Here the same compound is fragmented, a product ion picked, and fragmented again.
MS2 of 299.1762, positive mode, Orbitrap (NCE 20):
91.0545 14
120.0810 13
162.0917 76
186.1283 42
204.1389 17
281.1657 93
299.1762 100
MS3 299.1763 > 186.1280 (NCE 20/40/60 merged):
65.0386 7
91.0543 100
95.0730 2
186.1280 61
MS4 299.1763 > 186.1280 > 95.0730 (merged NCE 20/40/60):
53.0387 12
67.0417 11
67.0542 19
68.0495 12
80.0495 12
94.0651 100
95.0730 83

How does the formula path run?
C18H23N2O2+ -(C5H7NO2)-> C13H16N+ -(C7H7)-> C6H9N+
What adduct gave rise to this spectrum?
[M+H]+
Provide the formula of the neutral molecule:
C18H22N2O2
Propose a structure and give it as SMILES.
O=c1ccccn1CC1(O)CCN(Cc2ccccc2)CC1
